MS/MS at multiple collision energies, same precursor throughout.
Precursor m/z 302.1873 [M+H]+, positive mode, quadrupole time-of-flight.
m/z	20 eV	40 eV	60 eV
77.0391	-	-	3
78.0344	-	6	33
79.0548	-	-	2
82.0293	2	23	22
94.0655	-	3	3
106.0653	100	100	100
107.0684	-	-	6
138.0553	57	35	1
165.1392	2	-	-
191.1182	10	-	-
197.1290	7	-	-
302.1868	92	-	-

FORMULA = C17H23N3O2
SMILES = CCCN(CCc1ccccn1)C(=O)c1c(C)noc1CC
NAME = 5-ethyl-3-methyl-N-propyl-N-[2-(pyridin-2-yl)ethyl]-1,2-oxazole-4-carboxamide
